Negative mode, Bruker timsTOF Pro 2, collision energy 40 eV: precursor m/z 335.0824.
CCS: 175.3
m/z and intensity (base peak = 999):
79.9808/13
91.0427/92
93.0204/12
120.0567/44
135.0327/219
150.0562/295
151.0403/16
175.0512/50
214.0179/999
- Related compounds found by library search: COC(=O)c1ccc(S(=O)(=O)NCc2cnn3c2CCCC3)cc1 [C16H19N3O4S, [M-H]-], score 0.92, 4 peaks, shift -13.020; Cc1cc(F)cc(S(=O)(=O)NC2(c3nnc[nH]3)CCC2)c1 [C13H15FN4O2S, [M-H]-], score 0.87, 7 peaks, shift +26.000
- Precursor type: [M-H]-
- Neutral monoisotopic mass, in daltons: 336.0892
- What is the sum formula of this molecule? C14H16N4O4S
- Putative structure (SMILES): n1c[nH]c(C2(NS(=O)(=O)c3cccc(C(=O)OC)c3)CCC2)n1
